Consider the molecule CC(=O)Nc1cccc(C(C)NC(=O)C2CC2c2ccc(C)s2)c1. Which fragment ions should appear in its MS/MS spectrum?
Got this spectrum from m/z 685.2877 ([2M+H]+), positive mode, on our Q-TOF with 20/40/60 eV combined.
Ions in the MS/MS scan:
m/z 120.082  14 | 137.043  6 | 144.081  3 | 162.092  100 | 165.037  11 | 182.065  20 | 200.108  3 | 202.123  3
